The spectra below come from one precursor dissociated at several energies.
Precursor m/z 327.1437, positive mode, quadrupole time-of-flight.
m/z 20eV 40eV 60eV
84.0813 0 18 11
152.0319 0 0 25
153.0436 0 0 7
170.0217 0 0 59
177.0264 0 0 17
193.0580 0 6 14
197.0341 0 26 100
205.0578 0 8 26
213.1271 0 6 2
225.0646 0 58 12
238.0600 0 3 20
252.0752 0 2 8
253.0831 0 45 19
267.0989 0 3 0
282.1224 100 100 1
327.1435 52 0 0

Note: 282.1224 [C14H15F3N3+] is the top peak at low CE, replaced by 197.0341 [C9H4F3N2+] once the energy is high.
Question: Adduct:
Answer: [M+H]+
Question: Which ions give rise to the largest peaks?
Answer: 282.1224 C14H15F3N3+, 238.0600 C11H7F3N3+, 225.0646 C11H8F3N2+, 197.0341 C9H4F3N2+, 177.0264 C9H3F2N2+, 170.0217 C8H3F3N+, 84.0813 C5H10N+
Question: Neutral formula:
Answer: C15H17F3N4O
Question: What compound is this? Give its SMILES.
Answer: FC(F)(F)c1ccc(C#N)cc1N1CCN(C(C)C(N)=O)CC1
